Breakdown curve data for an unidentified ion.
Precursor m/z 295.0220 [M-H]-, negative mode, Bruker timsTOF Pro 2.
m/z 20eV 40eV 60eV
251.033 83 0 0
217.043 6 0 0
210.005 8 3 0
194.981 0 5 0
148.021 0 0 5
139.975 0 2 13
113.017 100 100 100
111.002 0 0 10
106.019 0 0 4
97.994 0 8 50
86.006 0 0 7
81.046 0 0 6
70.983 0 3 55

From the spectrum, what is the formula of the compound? C12H12N2O3S2
Any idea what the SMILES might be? CC(C(=O)NCc1nc(C(=O)O)cs1)c1cccs1
Name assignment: 2-{[2-(thiophen-2-yl)propanamido]methyl}-1,3-thiazole-4-carboxylic acid
